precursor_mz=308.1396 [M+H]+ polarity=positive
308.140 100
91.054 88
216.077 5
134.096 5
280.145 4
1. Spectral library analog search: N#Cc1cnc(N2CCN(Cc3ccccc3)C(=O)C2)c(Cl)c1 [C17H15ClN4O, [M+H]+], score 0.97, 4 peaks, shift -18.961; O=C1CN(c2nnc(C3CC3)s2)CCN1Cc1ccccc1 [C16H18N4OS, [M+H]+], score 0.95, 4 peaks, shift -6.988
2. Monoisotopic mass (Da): 307.1321
3. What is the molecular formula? C18H17N3O2
4. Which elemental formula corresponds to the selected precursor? C18H18N3O2+
5. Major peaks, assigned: 280.145 C17H18N3O+, 216.077 C11H10N3O2+, 134.096 C9H12N+, 91.054 C7H7+
6. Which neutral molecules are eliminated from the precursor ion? CO (carbon monoxide) to 280.145; C7H8 (toluene) to 216.077
7. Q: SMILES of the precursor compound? O=C1CN(c2nc3ccccc3o2)CCN1Cc1ccccc1
8. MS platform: Orbitrap ID-X
9. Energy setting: NCE 20
